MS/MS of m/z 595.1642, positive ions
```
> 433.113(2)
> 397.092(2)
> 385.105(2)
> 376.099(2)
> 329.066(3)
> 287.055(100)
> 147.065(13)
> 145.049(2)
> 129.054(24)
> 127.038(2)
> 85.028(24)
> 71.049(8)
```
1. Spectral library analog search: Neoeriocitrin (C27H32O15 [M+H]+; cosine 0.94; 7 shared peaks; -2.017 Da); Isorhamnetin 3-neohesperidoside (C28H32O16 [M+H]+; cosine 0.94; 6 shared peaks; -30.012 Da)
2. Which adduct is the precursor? [M+H]+
3. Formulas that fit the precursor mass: C34H36Cl2OS2 (-2.6 ppm), C27H30O15 (-2.6 ppm), C22H30ClF6N4O4P (-4.7 ppm), C17H37Cl2FN4O11S (+4.8 ppm); 451 CHNOPSFCl formulas within 5 ppm
4. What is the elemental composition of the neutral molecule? C27H30O15
5. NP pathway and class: Shikimates and Phenylpropanoids > Flavonoids > Flavonols
6. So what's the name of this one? Kaempferol-3-O-glucosyl(1-2)rhamnoside
7. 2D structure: CC1OC(Oc2c(-c3ccc(O)cc3)oc3cc(O)cc(O)c3c2=O)C(OC2OC(CO)C(O)C(O)C2O)C(O)C1O
8. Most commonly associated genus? Ginkgo
9. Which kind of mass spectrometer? Orbitrap ID-X
10. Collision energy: 20% (normalized)
